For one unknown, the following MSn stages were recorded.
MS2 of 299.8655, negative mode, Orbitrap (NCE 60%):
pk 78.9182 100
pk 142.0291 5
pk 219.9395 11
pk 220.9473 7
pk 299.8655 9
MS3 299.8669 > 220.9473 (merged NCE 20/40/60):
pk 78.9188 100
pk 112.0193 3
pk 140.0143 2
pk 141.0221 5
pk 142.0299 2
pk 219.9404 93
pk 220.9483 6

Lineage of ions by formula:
C9H4Br2NO- -(Br)-> C9H4BrNO-
Selected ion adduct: [M-H]-
Formula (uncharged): C9H5Br2NO
Based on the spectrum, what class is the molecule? Indoles and derivatives
Give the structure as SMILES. O=Cc1c[nH]c2cc(Br)c(Br)cc12
Best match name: 5,6-Dibromo-1H-indole-3-carbaldehyde
